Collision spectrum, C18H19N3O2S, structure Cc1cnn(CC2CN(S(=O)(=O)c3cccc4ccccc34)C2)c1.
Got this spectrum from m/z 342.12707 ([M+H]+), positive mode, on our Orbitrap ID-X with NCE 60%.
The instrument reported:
**<5%** 68.04919 94.05226 94.06485 150.10248 342.12755
**5-30%** 95.06009 145.06462 155.06016
**>30%** 121.07577 122.08361
